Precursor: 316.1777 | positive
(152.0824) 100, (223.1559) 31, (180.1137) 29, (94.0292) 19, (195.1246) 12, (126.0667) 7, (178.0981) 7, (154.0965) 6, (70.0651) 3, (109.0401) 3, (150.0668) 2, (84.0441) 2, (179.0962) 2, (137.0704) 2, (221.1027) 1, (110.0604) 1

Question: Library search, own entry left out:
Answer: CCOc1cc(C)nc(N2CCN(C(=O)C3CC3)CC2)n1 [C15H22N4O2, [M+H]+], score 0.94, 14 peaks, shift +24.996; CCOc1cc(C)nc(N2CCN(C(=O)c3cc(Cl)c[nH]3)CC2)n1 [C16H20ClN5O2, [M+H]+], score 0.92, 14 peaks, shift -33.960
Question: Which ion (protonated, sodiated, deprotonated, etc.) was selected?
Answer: [M+H]+
Question: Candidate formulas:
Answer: C16H21N5O2 (+2.9 ppm), C15H26ClN3O2 (-3.0 ppm), C11H22ClN9 (+5.6 ppm), C11H21F4N5O (+7.0 ppm); 24 CHNOPSFCl formulas within 10 ppm
Question: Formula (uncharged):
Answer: C16H21N5O2
Question: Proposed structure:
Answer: CCOc1cc(C)nc(N2CCN(C(=O)c3ccc[nH]3)CC2)n1
Question: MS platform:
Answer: Bruker timsTOF Pro 2
Question: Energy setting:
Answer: 40 eV
Question: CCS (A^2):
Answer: 174.2
